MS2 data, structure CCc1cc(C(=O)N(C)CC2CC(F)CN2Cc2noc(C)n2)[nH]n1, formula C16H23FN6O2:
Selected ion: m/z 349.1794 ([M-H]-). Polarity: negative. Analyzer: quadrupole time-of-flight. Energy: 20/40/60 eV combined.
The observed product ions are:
High (30-100%): 83.0256 [C3H3N2O-] | Mid (5-30%): 152.0824 [C7H10N3O-], 270.1361, 349.1796 [C16H22FN6O2-] | Low (0-5%): 95.0613 [C5H7N2-], 287.1633
CCS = 183.3
